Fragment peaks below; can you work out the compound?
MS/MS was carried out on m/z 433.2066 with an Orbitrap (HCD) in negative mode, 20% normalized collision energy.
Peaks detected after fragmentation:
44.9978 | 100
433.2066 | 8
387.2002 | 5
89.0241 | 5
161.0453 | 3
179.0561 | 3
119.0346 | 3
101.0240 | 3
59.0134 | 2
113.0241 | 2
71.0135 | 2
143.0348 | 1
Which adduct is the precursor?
[M+HCOO]-
Computed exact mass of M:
388.2097
PRECURSOR_FORMULA:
C20H33O10-
Assigned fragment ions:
387.2002 C19H31O8-; 161.0453 C6H9O5-; 89.0241 C3H5O3-; 44.9978 CHO2-
Peak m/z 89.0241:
C3H5O3-
Losses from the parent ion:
CH2O2 (formic acid from the adduct) to 387.2002
Are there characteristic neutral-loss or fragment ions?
113.0241 = hexuronic-acid or hexose ring fragment; 59.0134 = acetate or sugar cross-ring ion
Which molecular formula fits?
C19H32O8
What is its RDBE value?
4
So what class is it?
Lipids and lipid-like molecules > Prenol lipids
NP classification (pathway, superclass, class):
Terpenoids > Apocarotenoids > Megastigmanes
What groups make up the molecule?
ketone, alcohol, glycoside
Propose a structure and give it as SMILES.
CC(=O)C=CC1(O)C(C)CC(OC2OC(CO)C(O)C(O)C2O)CC1(C)C
